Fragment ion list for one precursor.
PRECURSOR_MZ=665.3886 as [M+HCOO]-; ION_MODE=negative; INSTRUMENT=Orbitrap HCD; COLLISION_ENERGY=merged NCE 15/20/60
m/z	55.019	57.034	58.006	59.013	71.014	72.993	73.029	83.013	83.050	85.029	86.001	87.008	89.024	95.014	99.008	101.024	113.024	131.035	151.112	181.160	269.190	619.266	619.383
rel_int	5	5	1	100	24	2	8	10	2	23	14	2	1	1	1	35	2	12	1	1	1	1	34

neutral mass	620.3924
precursor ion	C36H57O11-
diagnostic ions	59.013 = acetate or sugar cross-ring ion
formula	C35H56O9
rdbe	8
smiles	C1(C(C)CCC=C(C)C(=O)O)CC(O)C2(C)C3CCC4C(C)(C)C(OC5OCC(O)C(O)C5O)CCC45CC35CC(O)C12C
name	(24E)-12,15-Dihydroxy-3-(pentopyranosyloxy)-9,19-cyclolanost-24-en-26-oic acid
